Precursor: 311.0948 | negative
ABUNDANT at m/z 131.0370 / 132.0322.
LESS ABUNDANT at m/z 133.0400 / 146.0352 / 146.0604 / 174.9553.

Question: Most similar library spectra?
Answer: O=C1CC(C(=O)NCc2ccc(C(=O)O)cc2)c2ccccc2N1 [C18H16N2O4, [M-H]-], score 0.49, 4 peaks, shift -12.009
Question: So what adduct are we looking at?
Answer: [M-H]-
Question: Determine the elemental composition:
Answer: C16H13FN4O2
Question: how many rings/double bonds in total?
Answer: 12
Question: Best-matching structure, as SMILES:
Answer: CC(C(=O)Nc1ccc(F)cc1)n1nnc2ccccc2c1=O
Question: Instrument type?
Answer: Orbitrap ID-X
Question: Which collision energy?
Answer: NCE 30
